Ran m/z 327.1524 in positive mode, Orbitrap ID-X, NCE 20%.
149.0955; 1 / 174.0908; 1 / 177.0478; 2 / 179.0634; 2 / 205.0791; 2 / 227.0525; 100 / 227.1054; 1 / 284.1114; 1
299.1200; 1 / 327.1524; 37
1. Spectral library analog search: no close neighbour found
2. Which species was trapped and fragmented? [M+H]+
3. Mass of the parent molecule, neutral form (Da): 326.1453
4. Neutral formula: C19H22N2OS
5. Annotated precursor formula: C19H23N2OS+
6. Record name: 1-methyl-4-{2-[(4-methylphenyl)sulfanyl]benzoyl}piperazine
7. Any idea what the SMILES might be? Cc1ccc(Sc2ccccc2C(=O)N2CCN(C)CC2)cc1
